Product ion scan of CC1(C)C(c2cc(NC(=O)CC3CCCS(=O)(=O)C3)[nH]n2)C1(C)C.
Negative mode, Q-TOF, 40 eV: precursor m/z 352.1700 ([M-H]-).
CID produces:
BIG PEAKS:
178.1354 204.1143 288.2088
MID-SIZE PEAKS:
63.9628 95.0489 162.1037 220.1457 286.1929 352.1696
SMALL PEAKS:
78.9859 93.0350 109.0658 136.0875 260.1766
CCS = 197.0
